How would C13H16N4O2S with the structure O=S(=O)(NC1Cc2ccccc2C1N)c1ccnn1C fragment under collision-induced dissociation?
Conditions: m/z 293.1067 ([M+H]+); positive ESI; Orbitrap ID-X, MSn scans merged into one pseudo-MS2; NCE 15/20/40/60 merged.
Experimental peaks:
#mz	height	label
51.0229	170
54.0337	121	C3H4N+
55.0178	73
77.0385	240	C6H5+
81.0447	54	C4H5N2+
83.0604	59	C4H7N2+
95.0491	273
95.0604	74
97.0395	156
103.0542	885	C8H7+
130.0651	999	C9H8N+
131.0730	53	C9H9N+
145.0067	206	C4H5N2O2S+
195.0917	85
212.1185	572
276.0806	813	C13H14N3O2S+
